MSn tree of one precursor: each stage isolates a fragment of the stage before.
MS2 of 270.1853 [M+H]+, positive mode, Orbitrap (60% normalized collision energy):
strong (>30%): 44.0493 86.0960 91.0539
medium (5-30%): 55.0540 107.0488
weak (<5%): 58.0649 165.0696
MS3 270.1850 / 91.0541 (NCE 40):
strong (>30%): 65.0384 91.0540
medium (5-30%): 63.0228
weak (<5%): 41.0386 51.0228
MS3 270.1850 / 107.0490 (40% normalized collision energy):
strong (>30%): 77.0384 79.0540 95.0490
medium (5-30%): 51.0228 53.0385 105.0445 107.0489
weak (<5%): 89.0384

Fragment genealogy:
C18H24NO+, minus C11H17NO gives C7H7+
C18H24NO+, minus C11H17N gives C7H7O+
FORMULA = C18H23NO
NAME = Bifemelane
SMILES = CNCCCCOc1ccccc1Cc1ccccc1
